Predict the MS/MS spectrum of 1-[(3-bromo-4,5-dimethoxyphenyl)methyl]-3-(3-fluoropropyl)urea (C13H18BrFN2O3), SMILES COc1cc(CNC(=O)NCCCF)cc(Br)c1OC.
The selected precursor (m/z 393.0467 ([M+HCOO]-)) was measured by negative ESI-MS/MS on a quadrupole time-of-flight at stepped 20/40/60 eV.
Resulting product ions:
5–30 %:
134.0589; 256.0829; 269.9868; 327.0314; 347.0452
> 30 %:
78.9184; 269.9765; 327.0371
Collision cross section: 182.0
